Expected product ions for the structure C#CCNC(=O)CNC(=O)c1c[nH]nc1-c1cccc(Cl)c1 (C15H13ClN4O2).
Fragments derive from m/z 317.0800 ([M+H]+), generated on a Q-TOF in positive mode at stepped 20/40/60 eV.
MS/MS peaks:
                  m/z    relative abundance
             111.0009                    11
             122.9997                     3
             150.0059                     4
             170.0464                     6
             178.0067                    14
             205.0170                   100
             262.0393                    10
